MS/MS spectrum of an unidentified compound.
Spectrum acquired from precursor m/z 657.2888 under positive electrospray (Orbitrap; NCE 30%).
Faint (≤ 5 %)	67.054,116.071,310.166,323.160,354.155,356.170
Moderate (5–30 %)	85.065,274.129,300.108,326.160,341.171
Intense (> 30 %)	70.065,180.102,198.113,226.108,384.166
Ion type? [M+H]+. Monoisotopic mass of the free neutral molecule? 656.2793. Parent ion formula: C30H45N2O14+. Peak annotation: 384.166 C18H26NO8+, 226.108 C11H16NO4+, 198.113 C10H16NO3+, 180.102 C10H14NO2+, 70.065 C4H8N+. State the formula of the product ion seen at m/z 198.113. C10H16NO3+. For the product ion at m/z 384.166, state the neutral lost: C12H19NO6. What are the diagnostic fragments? 70.065 = pyrrolinium (proline/pyrrolidine immonium). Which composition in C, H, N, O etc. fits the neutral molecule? C30H44N2O14. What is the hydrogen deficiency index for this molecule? 10. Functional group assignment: ester, amide, pyrrolidine. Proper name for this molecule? amyloid P-IN-1. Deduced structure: O=C(OCOC(=O)C1CCCN1C(=O)CCCCC(=O)N1CCCC1C(=O)OCOC(=O)OC1CCOCC1)OC1CCOCC1.
